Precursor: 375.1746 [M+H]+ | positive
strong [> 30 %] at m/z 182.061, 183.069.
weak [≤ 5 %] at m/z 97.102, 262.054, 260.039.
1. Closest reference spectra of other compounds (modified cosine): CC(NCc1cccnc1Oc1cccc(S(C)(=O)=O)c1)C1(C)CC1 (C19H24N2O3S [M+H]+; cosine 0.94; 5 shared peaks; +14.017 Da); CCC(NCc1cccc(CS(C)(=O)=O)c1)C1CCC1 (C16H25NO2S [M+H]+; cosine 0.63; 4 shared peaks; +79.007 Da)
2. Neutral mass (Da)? 374.1664
3. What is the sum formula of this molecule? C20H26N2O3S
4. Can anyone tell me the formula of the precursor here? C20H27N2O3S+
5. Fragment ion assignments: 183.069 C12H9NO+; 182.061 C12H8NO+
6. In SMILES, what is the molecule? CC(NCc1cccnc1Oc1cccc(S(C)(=O)=O)c1)C1CCCC1
7. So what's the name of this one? (1-cyclopentylethyl)({[2-(3-methanesulfonylphenoxy)pyridin-3-yl]methyl})amine
8. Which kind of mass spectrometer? Bruker timsTOF Pro 2
9. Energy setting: 40 eV
10. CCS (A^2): 187.3
